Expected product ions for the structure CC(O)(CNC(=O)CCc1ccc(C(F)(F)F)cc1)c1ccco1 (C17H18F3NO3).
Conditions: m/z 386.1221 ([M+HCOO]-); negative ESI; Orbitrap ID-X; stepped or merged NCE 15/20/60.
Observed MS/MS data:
m/z 41.9982 3%; 44.9978 100%; 61.9879 18%; 70.0295 4%; 72.0451 4%; 98.0245 4%; 159.0427 3%; 171.0425 4%; 179.0311 3%; 199.0374 8%; 213.0526 2%; 272.0900 32%; 340.1164 87%; 386.1211 3%
